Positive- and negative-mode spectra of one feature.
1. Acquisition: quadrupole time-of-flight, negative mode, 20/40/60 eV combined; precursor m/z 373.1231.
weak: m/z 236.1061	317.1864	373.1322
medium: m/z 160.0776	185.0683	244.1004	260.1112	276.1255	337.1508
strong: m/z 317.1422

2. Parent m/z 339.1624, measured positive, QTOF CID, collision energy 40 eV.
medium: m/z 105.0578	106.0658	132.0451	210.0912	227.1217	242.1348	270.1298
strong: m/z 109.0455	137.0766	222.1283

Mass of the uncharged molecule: 338.1537 from 373.1231 as [M+Cl]-, 338.1551 from 339.1624 as [M+H]+.
{"formula": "C19H19FN4O", "fragments": "from the [M+H]+ precursor, 242.1348 C16H17FN+, 222.1283 C16H16N+, 137.0766 C9H10F+, 132.0451 C8H6NO+, 109.0455 C7H6F+", "smiles": "CC(C)(C(=O)Nc1cccc(Cn2cncn2)c1)c1ccccc1F", "name": "2-(2-fluorophenyl)-2-methyl-N-{3-[(1H-1,2,4-triazol-1-yl)methyl]phenyl}propanamide"}
